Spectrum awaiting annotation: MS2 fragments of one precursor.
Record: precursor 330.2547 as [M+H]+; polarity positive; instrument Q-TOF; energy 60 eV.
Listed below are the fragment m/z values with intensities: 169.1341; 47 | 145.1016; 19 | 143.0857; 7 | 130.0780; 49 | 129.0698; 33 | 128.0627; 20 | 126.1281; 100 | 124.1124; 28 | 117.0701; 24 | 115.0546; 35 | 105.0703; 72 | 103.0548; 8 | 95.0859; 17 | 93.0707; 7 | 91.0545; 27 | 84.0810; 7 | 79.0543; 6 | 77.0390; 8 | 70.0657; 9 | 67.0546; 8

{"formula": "C20H31N3O", "smiles": "c1ccc(C)c(C2CC(NC(=O)NCC3CCCCN(C)C3)C2)c1"}
